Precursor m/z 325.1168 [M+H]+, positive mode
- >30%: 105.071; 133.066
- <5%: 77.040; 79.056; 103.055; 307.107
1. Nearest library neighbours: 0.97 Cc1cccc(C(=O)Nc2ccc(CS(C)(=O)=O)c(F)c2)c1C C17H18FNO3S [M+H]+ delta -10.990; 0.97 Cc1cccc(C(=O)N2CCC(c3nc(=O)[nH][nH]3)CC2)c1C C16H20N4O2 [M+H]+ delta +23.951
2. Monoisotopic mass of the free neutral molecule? 324.1086
3. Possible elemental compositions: C19H17FN2S (-0.4 ppm), C10H20N4O6S (-2.6 ppm), C16H15F3N2O2 (+3.0 ppm), C13H22ClFN2O2S (+6.4 ppm); 62 CHNOPSFCl formulas within 10 ppm
4. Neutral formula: C16H15F3N2O2
5. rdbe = 9
6. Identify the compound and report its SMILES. Cc1cccc(C(=O)Nc2cccn(CC(F)(F)F)c2=O)c1C
7. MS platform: Bruker timsTOF Pro 2
8. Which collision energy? 40 eV
9. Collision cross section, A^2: 171.3
